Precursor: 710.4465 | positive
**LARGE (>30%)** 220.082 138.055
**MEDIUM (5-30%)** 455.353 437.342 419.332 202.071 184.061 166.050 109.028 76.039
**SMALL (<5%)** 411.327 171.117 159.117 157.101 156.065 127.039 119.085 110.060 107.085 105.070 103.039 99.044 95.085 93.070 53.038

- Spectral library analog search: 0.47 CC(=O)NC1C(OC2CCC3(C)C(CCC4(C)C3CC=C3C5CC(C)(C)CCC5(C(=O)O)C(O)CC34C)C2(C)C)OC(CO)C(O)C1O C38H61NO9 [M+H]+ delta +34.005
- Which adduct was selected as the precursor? [M+H]+
- How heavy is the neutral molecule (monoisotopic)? 709.4401
- Give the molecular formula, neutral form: C38H63NO11
- Predicted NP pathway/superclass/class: Terpenoids > Triterpenoids > Lanostane, Tirucallane and Euphane triterpenoids
- Annotated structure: C1(O)CC2(C)C3=C(CCC2C(C)(C)C1OC(=O)CC(C)(O)CC(=O)NCC(=O)O)C1(C)CCC(C(CO)CCC(O)C(C)(C)O)C1(C)C(O)C3
- What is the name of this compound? Fasciculic acid C
- Biological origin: Hypholoma fasciculare
- MS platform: Orbitrap ID-X
- Collision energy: stepped or merged NCE 15/20/60
